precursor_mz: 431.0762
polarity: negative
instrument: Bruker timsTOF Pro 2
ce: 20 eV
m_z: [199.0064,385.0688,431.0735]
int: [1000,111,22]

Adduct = [M+HCOO]-
Formula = C15H18N2O8S
Groups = ester; amide; alcohol; sulfonamide; benzene ring; pyrrolidine
Name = carbamoylmethyl (2S)-1-(2,3-dihydro-1,4-benzodioxine-6-sulfonyl)-4-hydroxypyrrolidine-2-carboxylate
Smiles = NC(=O)COC(=O)C1CC(O)CN1S(=O)(=O)c1ccc2c(c1)OCCO2
